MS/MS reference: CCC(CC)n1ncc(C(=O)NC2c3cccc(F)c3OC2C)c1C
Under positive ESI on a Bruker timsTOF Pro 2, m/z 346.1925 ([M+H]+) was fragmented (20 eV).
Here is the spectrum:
    83.0601: 2 C4H7N2+
    109.0403: 3
    126.0666: 30 C5H8N3O+
    151.0557: 11 C9H8FO+
    276.1149: 100 C14H15FN3O2+
    346.1935: 85 C19H25FN3O2+
Collision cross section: 191.2
